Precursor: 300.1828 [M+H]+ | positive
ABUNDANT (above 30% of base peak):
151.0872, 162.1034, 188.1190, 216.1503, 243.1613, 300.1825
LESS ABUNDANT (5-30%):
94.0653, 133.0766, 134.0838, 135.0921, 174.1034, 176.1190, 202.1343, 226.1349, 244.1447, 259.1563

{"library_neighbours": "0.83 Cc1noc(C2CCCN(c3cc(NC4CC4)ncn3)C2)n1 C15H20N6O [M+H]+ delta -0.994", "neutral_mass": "299.1746", "candidate_formulas": "C13H22FN5O2 (-0.8 ppm), C14H26N3O2P (-2.5 ppm), C16H21N5O (+3.1 ppm), C16H29NS2 (+4.6 ppm), C13H27F2NO2S (+8.2 ppm); 15 CHNOPSFCl formulas within 10 ppm", "formula": "C16H21N5O", "smiles": "Cc1cc(N2CCCC(c3nc(C)no3)C2)nc(C2CC2)n1", "instrument": "Bruker timsTOF Pro 2", "collision_energy": "40 eV", "ccs": "169.4"}
